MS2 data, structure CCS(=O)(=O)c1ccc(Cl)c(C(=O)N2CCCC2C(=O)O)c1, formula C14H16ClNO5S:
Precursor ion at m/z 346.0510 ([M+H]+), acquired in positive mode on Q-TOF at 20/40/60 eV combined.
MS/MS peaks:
109.9930 / 0.160 | 137.9875 / 0.276 | 202.9575 / 0.316 | 230.9890 / 1.000 | 300.0466 / 0.324 | 346.0510 / 0.066
